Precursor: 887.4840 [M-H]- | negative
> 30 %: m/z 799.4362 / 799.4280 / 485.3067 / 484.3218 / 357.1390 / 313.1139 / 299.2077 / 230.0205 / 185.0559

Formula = C38H68N10O14
Fragments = 799.4280 C34H59N10O12-; 299.2077 C14H27N4O3-
Smiles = O=C(NC(CCC(=O)O)C(=O)NC(C(=O)NC(CCC(N)=O)C(=O)O)C(C)O)C(NC(=O)C(CCCCN)NC(=O)C(CCCCN)NC(=O)C(CC(C)C)NC(C)=O)C(C)O
Instrument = Orbitrap ID-X
Collision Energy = 30% (normalized)
